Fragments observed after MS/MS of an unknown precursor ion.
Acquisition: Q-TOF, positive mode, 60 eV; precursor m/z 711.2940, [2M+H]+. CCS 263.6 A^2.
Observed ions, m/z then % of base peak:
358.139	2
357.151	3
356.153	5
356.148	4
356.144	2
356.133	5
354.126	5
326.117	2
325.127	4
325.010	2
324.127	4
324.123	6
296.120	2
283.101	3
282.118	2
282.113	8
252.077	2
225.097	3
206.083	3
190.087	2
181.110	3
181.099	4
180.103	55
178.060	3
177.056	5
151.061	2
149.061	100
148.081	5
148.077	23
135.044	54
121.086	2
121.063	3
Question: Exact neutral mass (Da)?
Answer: 355.1420
Question: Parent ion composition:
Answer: C40H43N2O10+
Question: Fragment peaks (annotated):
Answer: 282.113 C17H16NO3+; 180.103 C10H14NO2+; 149.061 C9H9O2+; 148.077 C9H10NO+; 135.044 C8H7O2+
Question: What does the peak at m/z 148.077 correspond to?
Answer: C9H10NO+
Question: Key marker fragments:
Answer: 135.044 = methylenedioxybenzyl or methoxybenzoyl
Question: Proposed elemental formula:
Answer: C20H21NO5
Question: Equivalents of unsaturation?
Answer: 11
Question: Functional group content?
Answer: ester, amide, methoxy, benzene ring
Question: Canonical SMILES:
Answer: c1cc(CN(C)C(=O)CCc2ccc3c(c2)OCO3)ccc1C(=O)OC
Question: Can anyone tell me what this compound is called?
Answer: methyl 4-{[3-(1,3-dioxaindan-5-yl)-N-methylpropanamido]methyl}benzoate
